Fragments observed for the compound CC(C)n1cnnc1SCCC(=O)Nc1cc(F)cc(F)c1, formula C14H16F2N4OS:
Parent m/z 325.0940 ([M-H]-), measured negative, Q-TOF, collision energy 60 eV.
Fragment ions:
{"mz_array": [68.026,83.062,98.990,99.998,110.073,142.045], "intensity_array": [4,2,17,24,100,23]}
CCS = 176.8
